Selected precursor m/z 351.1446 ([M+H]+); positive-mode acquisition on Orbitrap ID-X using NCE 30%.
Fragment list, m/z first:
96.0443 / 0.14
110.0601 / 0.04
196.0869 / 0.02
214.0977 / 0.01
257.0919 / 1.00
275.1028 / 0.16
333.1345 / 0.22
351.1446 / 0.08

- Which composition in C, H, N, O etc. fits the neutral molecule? C19H18N4O3
- Which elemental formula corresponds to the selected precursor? C19H19N4O3+
- Give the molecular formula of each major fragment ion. 333.1345 C19H17N4O2+, 257.0919 C14H13N2O3+, 110.0601 C6H8NO+, 96.0443 C5H6NO+
- Count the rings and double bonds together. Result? 13
- Detected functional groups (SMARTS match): amide, benzene ring, pyridine
- Annotation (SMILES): Cc1noc(C)c1CC(=O)Nc1cccc(C(=O)Nc2ccccn2)c1
